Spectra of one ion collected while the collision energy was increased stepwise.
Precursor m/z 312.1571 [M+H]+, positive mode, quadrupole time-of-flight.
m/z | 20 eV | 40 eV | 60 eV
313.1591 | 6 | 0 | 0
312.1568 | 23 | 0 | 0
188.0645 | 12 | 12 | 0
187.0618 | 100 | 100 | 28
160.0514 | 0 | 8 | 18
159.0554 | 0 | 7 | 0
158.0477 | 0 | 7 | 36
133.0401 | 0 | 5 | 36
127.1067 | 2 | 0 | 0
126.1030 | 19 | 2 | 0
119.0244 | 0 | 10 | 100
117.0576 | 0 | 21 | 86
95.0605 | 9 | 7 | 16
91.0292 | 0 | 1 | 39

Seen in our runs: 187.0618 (C9H7N4O+) tops the low-energy scan, 119.0244 (C6H3N2O+) tops the high-energy scan.
Question: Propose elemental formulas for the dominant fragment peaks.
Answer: 187.0618 C9H7N4O+; 160.0514 C8H6N3O+; 133.0401 C7H5N2O+; 126.1030 C6H12N3+; 119.0244 C6H3N2O+; 95.0605 C5H7N2+; 91.0292 C5H3N2+
Question: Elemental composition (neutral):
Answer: C15H17N7O
Question: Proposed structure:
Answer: CN(Cc1cnn(C)c1)C(=O)Nc1ccc(-n2cccn2)nc1
Question: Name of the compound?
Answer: 3-methyl-3-[(1-methyl-1H-pyrazol-4-yl)methyl]-1-[6-(1H-pyrazol-1-yl)pyridin-3-yl]urea
